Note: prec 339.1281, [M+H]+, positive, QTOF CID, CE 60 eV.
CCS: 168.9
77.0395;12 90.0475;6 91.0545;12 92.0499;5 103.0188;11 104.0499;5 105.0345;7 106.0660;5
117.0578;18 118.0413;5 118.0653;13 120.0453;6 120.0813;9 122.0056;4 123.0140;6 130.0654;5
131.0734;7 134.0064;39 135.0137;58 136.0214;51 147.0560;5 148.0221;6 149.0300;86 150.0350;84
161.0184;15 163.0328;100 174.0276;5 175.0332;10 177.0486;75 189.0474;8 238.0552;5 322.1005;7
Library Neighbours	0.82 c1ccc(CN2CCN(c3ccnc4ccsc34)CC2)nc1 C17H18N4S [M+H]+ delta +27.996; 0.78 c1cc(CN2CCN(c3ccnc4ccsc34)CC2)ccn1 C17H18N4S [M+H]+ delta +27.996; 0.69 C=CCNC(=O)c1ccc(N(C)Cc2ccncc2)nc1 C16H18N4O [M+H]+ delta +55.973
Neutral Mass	338.1201
Formula	C18H18N4OS
Smiles	NC(=O)c1ccc(N2CCN(c3ccnc4ccsc34)CC2)cc1
Name	4-(4-{thieno[3,2-b]pyridin-7-yl}piperazin-1-yl)benzamide
